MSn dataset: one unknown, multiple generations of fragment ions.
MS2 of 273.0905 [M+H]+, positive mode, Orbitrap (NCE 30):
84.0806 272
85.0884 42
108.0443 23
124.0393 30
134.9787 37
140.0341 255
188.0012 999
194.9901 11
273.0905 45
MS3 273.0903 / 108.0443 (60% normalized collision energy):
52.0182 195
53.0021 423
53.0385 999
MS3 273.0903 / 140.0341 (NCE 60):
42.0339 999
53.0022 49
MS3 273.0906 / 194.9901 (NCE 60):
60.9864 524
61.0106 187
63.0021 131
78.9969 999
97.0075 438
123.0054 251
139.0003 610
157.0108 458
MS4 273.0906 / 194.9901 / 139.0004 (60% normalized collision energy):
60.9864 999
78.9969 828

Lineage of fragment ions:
C11H17N2O4S+, minus C5H11NO3S gives C6H6NO+
{"formula": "C11H16N2O4S", "smiles": "Cn1cc(S(=O)(=O)N2CCCCC2)cc1C(=O)O", "name": "1-methyl-4-(piperidine-1-sulfonyl)-1H-pyrrole-2-carboxylic acid"}
